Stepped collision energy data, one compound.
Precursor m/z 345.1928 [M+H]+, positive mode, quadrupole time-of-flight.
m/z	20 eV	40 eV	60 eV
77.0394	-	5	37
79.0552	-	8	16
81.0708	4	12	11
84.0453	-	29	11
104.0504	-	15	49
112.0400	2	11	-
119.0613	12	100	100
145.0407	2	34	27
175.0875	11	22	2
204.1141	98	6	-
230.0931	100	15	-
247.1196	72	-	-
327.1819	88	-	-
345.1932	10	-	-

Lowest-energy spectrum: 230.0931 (C12H12N3O2+) on top. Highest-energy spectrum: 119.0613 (C7H7N2+) on top.
1. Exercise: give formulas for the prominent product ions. 327.1819 C18H23N4O2+, 247.1196 C12H15N4O2+, 230.0931 C12H12N3O2+, 204.1141 C11H14N3O+, 175.0875 C10H11N2O+, 145.0407 C8H5N2O+, 119.0613 C7H7N2+, 112.0400 C5H6NO2+
2. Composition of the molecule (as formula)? C18H24N4O3
3. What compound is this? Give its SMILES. CC(CNC(=O)NCCC1(O)CCC1)c1nc(-c2ccccc2)no1
4. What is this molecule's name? 3-[2-(1-hydroxycyclobutyl)ethyl]-1-[2-(3-phenyl-1,2,4-oxadiazol-5-yl)propyl]urea
